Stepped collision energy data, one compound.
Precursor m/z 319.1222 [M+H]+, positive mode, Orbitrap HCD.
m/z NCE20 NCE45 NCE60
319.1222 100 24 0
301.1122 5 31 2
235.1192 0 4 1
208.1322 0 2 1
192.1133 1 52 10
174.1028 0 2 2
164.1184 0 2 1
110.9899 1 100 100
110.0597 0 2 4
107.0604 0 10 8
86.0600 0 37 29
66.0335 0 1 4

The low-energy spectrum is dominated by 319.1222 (C15H19N4O2S+), the high-energy spectrum by 110.9899 (C5H3OS+).
Q: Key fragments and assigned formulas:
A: 301.1122 C15H17N4OS+, 192.1133 C10H14N3O+, 110.9899 C5H3OS+, 86.0600 C4H8NO+
Q: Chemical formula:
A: C15H18N4O2S
Q: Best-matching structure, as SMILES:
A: Cc1cc(N2CCOCC2)nc(CNC(=O)c2cccs2)n1
